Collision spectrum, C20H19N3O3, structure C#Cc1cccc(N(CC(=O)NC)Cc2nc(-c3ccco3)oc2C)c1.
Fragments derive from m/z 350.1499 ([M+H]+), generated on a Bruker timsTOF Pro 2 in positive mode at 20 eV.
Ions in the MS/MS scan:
big peaks, over 30%: 162.0556 [C9H8NO2+],239.1189 [C15H15N2O+],350.1503 [C20H20N3O3+] | mid-size peaks, 5 to 30%: 156.0816 [C11H10N+],180.0816,198.0921,215.1185,291.1136 [C18H15N2O2+]
CCS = 181.0
